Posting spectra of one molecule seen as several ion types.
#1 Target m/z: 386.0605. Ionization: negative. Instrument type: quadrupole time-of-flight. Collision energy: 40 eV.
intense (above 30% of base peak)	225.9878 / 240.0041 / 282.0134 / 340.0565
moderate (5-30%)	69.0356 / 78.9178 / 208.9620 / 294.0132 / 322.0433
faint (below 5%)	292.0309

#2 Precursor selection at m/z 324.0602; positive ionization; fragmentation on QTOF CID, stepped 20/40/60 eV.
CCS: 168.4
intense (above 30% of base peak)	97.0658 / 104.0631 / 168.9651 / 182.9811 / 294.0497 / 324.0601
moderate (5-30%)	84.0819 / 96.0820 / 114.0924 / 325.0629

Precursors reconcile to 341.0623 from 386.0605 as [M+HCOO]-, 341.0635 from 324.0602 as [M+H-H2O]+.
Question: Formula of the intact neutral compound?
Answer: C15H20BrNO3
Question: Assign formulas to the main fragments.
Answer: from the [M+H-H2O]+ precursor, 294.0497 C14H17BrNO+; 182.9811 C8H8Br+; 168.9651 C7H6Br+; 104.0631 C8H8+; 97.0658 C6H9O+
Question: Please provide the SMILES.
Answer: Brc1ccc(CCC(=O)NCC2(O)CCOCC2)cc1
